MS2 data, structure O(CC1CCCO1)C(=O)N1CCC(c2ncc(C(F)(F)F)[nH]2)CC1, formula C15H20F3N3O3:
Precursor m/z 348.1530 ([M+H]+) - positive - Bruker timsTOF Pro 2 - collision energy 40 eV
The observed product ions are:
mz_array: [85.065, 175.049, 183.074, 188.056, 203.080, 226.080, 246.086]
intensity_array: [27, 48, 191, 20, 1000, 46, 990]
ann: ["C5H9O+", "C7H6F3N2+", null, "C8H7F3N2+", "C9H10F3N2+", null, "C10H11F3N3O+"]
Ion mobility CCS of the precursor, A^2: 170.2
